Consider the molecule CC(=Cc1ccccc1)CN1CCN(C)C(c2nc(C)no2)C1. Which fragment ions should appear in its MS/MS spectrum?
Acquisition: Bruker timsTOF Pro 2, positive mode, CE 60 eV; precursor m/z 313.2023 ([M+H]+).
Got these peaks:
131.0866;24 C10H11+
129.0707;12 C10H9+
128.0631;4 C10H8+
116.0628;21 C9H8+
115.0550;11 C9H7+
103.0548;3 C8H7+
91.0550;100 C7H7+
Ion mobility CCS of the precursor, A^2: 178.2
